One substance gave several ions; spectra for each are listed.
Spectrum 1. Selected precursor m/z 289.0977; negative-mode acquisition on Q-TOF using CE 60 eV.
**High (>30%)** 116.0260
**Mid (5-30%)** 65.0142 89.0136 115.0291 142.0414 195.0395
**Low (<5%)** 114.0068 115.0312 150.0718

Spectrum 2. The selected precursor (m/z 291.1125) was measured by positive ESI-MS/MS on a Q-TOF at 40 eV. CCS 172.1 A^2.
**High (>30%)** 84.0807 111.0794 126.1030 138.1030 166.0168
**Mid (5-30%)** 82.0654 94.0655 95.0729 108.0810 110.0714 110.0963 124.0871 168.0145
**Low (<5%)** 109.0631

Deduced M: 290.1050 from 289.0977 as [M-H]-, 290.1052 from 291.1125 as [M+H]+.
{"formula": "C13H15ClN6", "fragments": "from the [M+H]+ precursor, 166.0168 C7H5ClN3+, 138.1030 C7H12N3+, 126.1030 C6H12N3+, 124.0871 C6H10N3+, 111.0794 C5H9N3+", "smiles": "CC(C)c1nnc(CNc2ncc(C#N)cc2Cl)n1C"}
